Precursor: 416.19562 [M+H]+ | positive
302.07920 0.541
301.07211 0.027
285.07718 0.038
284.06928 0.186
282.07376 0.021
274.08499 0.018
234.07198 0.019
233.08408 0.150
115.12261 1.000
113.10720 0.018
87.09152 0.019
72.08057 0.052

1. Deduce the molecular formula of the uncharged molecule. C23H24F3N3O
2. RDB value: 12
3. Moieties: phenol, tertiary amine, benzene ring, pyridine, piperazine, trifluoromethyl
4. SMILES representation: CCN1CCN(C(c2ccc(C(F)(F)F)cc2)c2ccc3cccnc3c2O)CC1
5. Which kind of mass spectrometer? Orbitrap ID-X
6. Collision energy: stepped or merged NCE 15/20/60
